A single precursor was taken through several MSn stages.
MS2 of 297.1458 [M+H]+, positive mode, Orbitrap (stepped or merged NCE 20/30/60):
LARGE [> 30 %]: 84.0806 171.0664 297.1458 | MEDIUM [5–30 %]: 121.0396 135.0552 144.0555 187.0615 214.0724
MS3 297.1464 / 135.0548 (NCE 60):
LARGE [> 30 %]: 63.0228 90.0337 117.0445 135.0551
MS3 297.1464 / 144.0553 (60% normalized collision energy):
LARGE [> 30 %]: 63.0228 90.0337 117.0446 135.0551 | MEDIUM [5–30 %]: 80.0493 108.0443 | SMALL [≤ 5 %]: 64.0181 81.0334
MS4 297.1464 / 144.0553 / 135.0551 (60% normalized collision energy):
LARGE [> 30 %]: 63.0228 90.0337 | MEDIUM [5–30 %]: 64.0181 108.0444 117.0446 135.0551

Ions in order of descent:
C15H17N6O+, minus C8H10N4 gives C7H7N2O+
C15H17N6O+, minus C7H11N3O gives C8H6N3+
formula: C15H16N6O
smiles: c1nccn1-c1cc(-c2noc(C3CCCN3C)n2)ccn1
